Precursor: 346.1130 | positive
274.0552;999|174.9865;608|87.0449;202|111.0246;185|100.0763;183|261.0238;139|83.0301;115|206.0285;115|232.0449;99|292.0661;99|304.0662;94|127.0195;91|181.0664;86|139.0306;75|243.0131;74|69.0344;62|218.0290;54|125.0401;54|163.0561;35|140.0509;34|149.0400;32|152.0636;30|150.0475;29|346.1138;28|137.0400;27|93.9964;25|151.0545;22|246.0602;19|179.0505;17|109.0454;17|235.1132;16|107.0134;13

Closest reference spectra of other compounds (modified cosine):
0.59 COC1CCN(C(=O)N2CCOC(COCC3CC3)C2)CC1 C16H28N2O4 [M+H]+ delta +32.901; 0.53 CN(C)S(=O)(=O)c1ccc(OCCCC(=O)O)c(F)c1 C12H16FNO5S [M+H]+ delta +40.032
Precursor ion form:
[M+H]+
Suggest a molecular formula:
C15H20FNO5S
Fragment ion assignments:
274.0552 C11H13FNO4S+; 174.9865 C6H4FO3S+; 87.0449 C4H7O2+
Resolved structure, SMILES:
CN(C1CCC1)S(=O)(=O)c1ccc(OCCCC(=O)O)c(F)c1
Instrument:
Bruker timsTOF Pro 2
Energy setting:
stepped 20/40/60 eV
Collision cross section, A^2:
176.8
